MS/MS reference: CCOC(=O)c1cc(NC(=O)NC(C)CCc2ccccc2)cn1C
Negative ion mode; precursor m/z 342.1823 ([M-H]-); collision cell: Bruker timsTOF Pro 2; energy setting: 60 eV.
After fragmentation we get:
123.0193 100
79.0301 72 C4H3N2-
94.0536 45 C5H6N2-
Collision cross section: 196.7
